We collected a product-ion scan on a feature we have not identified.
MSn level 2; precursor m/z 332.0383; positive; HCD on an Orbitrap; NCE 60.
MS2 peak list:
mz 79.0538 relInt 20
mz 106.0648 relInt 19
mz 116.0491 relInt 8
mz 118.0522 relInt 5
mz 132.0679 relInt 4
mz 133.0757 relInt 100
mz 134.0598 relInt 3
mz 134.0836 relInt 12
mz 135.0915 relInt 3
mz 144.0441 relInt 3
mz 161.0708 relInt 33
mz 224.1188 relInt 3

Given [M+H]+, one obtains M = 332.0383 - 1.0073 = 331.0310 Da.
Allowing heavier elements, C15H14BrN3O fits at -3.0 ppm (RDBE 10).
Working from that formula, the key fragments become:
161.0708 C9H9N2O+, loss of C6H6BrN
144.0441 C9H6NO+, loss of C6H9BrN2
134.0836 C8H10N2+, loss of C7H5BrNO
133.0757 C8H9N2+, loss of C7H6BrNO
132.0679 C8H8N2+, loss of C7H7BrNO
118.0522 C7H6N2+, loss of C8H9BrNO
116.0491 C8H6N+, loss of C7H9BrN2O
79.0538 C6H7+, loss of C9H8BrN3O
Fragment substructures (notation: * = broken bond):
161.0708 *C(=O)c1ncnc2c1CCCC2
134.0836 *c1ncnc2c1CCCC2
133.0757 *c1ncnc2c1CCCC2
132.0679 *c1ncnc2c1CCCC2
Annotated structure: N-(2-Bromophenyl)-5,6,7,8-tetrahydroquinazoline-4-carboxamide (C15H14BrN3O), O=C(Nc1ccccc1Br)c1ncnc2c1CCCC2
